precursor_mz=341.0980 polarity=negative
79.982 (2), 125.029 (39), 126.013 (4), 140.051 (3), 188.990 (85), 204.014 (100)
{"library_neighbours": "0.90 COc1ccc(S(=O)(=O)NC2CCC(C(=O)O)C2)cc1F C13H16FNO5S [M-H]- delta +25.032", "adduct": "[M-H]-", "candidate_formulas": "C9H19ClN6O6 (-0.5 ppm), C15H19FN2O4S (+0.9 ppm), C13H16F2N6OS (-6.3 ppm); 86 CHNOPSFCl formulas within 10 ppm", "formula": "C15H19FN2O4S", "rdbe": "7", "smiles": "Cc1onc(C)c1C(CC)NS(=O)(=O)c1ccc(F)c(OC)c1", "instrument": "Bruker timsTOF Pro 2", "collision_energy": "40 eV", "ccs": "172.0"}
